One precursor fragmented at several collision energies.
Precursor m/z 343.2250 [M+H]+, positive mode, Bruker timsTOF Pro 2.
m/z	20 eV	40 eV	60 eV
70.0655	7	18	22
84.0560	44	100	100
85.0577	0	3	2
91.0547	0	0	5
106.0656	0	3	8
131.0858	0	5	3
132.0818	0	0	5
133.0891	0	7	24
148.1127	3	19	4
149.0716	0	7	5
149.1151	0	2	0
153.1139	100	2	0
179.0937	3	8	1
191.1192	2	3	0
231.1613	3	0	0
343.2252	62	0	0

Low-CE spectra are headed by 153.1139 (C7H13N4+); high-CE spectra are headed by 84.0560 (C3H6N3+).
FRAGMENTS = 153.1139 C7H13N4+; 148.1127 C10H14N+; 133.0891 C9H11N+; 84.0560 C3H6N3+; 70.0655 C4H8N+
FORMULA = C18H26N6O
SMILES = CC(C)Nc1cccc(CNC(=O)N2CCCC2c2nncn2C)c1
